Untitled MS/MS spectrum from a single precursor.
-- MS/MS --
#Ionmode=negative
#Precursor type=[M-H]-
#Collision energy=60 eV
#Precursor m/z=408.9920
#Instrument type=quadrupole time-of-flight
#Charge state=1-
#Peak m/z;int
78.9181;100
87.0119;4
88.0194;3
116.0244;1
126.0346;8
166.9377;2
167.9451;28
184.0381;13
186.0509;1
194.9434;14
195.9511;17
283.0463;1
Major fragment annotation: 195.9511 C6H3BrN3-, 184.0381 C9H5F3N-, 78.9181 Br-
What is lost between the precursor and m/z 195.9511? C10H6F3NO
Formula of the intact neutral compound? C16H10BrF3N4O
RDBE: 12
Assigned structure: O=C(c1cc(Br)cc2nn[nH]c12)N1CCc2c1cccc2C(F)(F)F
